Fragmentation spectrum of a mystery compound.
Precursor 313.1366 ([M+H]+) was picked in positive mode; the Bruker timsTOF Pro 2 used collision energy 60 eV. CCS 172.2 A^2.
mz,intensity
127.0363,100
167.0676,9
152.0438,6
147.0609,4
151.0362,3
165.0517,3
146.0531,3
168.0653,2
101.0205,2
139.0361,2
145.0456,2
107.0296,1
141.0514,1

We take [M+H]+, so the intact neutral weighs 313.1366 - 1.0073 = 312.1293 Da.
Of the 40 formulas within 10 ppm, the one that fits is C15H18F2N2O3 (+2.5 ppm, RDBE 7).
So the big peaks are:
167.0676 C10H9F2+, loss of C5H10N2O3
165.0517 C10H7F2+, loss of C5H12N2O3
152.0438 C9H6F2+, loss of C6H13N2O3
151.0362 C9H5F2+, loss of C6H14N2O3
147.0609 C10H8F+, loss of C5H11FN2O3
146.0531 C10H7F+, loss of C5H12FN2O3
127.0363 C7H5F2+, loss of C8H14N2O3
Which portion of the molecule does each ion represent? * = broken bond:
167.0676 *CCc1c(F)cc(F)cc1C(*)C
165.0517 *CCc1c(F)cc(F)cc1C(*)C
152.0438 *Cc1c(F)cc(F)cc1C(*)C
151.0362 *Cc1c(F)cc(F)cc1C(*)C
What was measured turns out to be CC(CNC(=O)N1CCc2c(F)cc(F)cc2C1C)C(=O)O, i.e. C15H18F2N2O3.
